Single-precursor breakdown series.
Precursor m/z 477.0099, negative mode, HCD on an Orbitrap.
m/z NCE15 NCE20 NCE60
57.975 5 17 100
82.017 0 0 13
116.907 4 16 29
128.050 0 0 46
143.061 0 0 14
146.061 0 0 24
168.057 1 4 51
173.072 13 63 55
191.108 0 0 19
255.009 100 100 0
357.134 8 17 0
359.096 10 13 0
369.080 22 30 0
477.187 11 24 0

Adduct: [M-H]-
Formula: C21H17Cl3N4OS
Smiles: O=C(C=Cc1ccccc1)NC(NC(=S)Nc1cccc2cccnc12)C(Cl)(Cl)Cl
Name: salubrinal
